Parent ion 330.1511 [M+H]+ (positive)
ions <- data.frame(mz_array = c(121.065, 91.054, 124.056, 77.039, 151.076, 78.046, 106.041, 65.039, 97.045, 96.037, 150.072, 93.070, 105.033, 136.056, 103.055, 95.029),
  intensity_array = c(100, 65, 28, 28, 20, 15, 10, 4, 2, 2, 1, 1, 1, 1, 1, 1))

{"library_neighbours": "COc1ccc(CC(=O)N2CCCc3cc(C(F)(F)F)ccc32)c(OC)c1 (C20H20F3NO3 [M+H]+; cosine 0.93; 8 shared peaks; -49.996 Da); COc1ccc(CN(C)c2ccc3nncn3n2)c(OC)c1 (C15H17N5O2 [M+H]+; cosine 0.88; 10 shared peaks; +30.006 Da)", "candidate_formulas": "C14H24ClN5S (-0.8 ppm), C19H20FNO3 (+3.3 ppm), C19H23NO2S (-3.4 ppm), C16H25Cl2N3 (+3.9 ppm), C17H22F3NS (+4.0 ppm); 43 CHNOPSFCl formulas within 10 ppm", "formula": "C19H20FNO3", "diagnostic_ions": "121.065 = methoxybenzyl; 91.054 = benzyl/tropylium; 77.039 = phenyl", "rdbe": "10", "smiles": "COc1ccc(CC(=O)N2CCCc3ccc(F)cc32)c(OC)c1", "instrument": "Bruker timsTOF Pro 2", "collision_energy": "60 eV", "ccs": "175.0"}
